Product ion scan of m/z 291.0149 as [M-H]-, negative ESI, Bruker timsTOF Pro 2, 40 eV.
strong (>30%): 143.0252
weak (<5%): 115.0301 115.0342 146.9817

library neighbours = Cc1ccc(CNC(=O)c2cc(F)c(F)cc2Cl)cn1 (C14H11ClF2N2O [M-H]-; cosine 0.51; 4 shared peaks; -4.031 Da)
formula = C14H7ClF2N2O
precursor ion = C14H6ClF2N2O-
fragments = 146.9817 C6H2ClF2-, 143.0252 C8H3N2O-, 115.0301 C7H3N2-
groups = amide; nitrile; benzene ring; aryl fluoride; aryl chloride
smiles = N#Cc1ccc(NC(=O)c2cc(F)c(F)cc2Cl)cc1
